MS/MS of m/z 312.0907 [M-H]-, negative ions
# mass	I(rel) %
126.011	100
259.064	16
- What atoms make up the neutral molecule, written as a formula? C17H16ClN3O
- Key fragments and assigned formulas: 259.064 C14H12ClN2O-, 126.011 C6H5ClN-
- Functional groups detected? nitrile, urea, benzene ring, aryl chloride
- 2D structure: N#CCCN(Cc1ccccc1)C(=O)Nc1ccc(Cl)cc1
- Instrument: Orbitrap ID-X, MSn scans merged into one pseudo-MS2
- CE: NCE 15/20/40/60 merged
